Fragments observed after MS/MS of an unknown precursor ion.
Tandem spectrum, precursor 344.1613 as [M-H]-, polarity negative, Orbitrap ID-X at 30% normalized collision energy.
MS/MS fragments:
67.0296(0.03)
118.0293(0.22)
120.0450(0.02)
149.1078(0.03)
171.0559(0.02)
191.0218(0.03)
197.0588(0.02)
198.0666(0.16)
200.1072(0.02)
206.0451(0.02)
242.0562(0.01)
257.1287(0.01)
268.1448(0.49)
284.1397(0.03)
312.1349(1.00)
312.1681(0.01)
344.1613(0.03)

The [M-H]- assignment implies a neutral mass of 344.1613 + 1.0073 = 345.1686 Da.
Formula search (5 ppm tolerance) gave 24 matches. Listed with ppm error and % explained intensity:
C16H25F2N3OS -0.2 ppm, 65%
C18H23N3O4 -0.8 ppm, 99%
C9H25FN7O4P -1.1 ppm, 84%
C10H25ClFN7O3 -1.6 ppm, 81%
C11H29ClN5O3P -3.1 ppm, 71%
Consensus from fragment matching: C18H23N3O4 (-0.8 ppm error, RDBE 9).
Sub-formulas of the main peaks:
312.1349 C17H18N3O3-, loss of methanol (CH4O)
284.1397 C16H18N3O2-, loss of C2H4O2
268.1448 C16H18N3O-, loss of C2H4O3
198.0666 C11H8N3O-, loss of C7H14O3
149.1078 C9H13N2-, loss of C9H9NO4
118.0293 C7H4NO-, loss of C11H18N2O3
67.0296 C3H3N2-, loss of C15H19NO4
Formula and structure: C18H23N3O4; CCC(CC)n1nccc1C(=O)NC(C(=O)OC)c1cccc(O)c1
